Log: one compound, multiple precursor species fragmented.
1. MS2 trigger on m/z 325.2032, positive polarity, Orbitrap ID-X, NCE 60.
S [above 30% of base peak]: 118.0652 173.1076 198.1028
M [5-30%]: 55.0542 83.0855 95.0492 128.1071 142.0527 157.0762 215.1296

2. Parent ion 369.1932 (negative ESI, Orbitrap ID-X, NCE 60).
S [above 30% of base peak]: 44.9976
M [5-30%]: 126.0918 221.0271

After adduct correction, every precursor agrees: 324.1959 from 325.2032 as [M+H]+, 324.1950 from 369.1932 as [M+HCOO]-.
Formula	C19H24N4O
Fragments	from the [M+H]+ precursor, 198.1028 C12H12N3+; 173.1076 C11H13N2+; 95.0492 C6H7O+; 83.0855 C6H11+; 55.0542 C4H7+
Smiles	Cc1nn(-c2ccccc2)c(C)c1C=NNC(=O)C1CCCCC1
Name	N'-[(3,5-dimethyl-1-phenyl-1H-pyrazol-4-yl)methylene]cyclohexanecarbohydrazide
